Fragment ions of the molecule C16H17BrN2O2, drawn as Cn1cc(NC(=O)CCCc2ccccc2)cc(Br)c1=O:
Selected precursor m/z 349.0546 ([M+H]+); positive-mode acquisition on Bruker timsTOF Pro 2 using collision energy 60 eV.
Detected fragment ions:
[81.046,5]
[82.030,4] C4H4NO+
[91.055,32] C7H7+
[95.061,46] C5H7N2+
[96.045,11]
[96.069,33] C5H8N2+
[97.052,9]
[106.053,6] C6H6N2+
[109.040,4]
[123.056,10] C6H7N2O+
[124.064,72] C6H8N2O+
[128.063,4] C10H8+
[129.070,6] C10H9+
[159.963,22] C4H5BrN2+
[174.964,15]
[187.958,74] C5H5BrN2O+
[201.974,10] C6H7BrN2O+
[202.982,100] C6H8BrN2O+
